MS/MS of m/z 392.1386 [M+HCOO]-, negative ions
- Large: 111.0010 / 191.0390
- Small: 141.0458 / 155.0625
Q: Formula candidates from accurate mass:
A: C18H22ClN3O2 (+1.0 ppm), C13H25ClF3N3S (-1.7 ppm), C15H23ClFN3O3 (-2.3 ppm), C12H26FNO7S (-2.9 ppm), C9H23FN5O6P (+9.8 ppm); 62 CHNOPSFCl formulas within 10 ppm
Q: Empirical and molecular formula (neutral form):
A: C18H22ClN3O2
Q: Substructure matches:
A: amide; benzene ring; imidazole; aryl chloride
Q: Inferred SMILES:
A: c1cc(Cl)ccc1C(CNC(=O)CCC1CCOC1)n1ccnc1
Q: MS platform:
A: Bruker timsTOF Pro 2
Q: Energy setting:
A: 60 eV
Q: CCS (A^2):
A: 191.5
